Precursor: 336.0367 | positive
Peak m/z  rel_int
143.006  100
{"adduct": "[M+H]+", "formula": "C15H11ClFN3OS", "fragments": "143.006 C7H5ClF+", "smiles": "Cc1cccn2c(=O)nc(SCc3c(F)cccc3Cl)nc12", "instrument": "Orbitrap ID-X", "collision_energy": "NCE 60%"}
